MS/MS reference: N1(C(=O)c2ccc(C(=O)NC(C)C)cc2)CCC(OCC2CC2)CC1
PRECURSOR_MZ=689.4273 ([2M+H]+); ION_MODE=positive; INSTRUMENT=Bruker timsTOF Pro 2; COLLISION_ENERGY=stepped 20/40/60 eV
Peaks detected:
345.218 <100>; 291.171 <33>; 190.087 <24>; 273.161 <11>
CCS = 288.7
